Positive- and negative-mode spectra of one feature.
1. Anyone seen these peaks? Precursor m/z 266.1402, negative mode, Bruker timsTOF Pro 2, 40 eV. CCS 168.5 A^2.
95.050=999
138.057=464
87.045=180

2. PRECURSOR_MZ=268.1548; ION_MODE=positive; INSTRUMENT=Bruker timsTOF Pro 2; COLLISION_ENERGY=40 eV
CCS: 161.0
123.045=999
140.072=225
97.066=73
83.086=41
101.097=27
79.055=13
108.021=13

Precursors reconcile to 267.1475 from 266.1402 as [M-H]-; 267.1475 from 268.1548 as [M+H]+.
Formula	C14H21NO4
Fragments	from the [M+H]+ precursor, 140.072 C7H10NO2+; 123.045 C7H7O2+; 97.066 C6H9O+; 83.086 C6H11+
Smiles	CCc1ccc(C(=O)NC(C)(C)C(C)(C)C(=O)O)o1
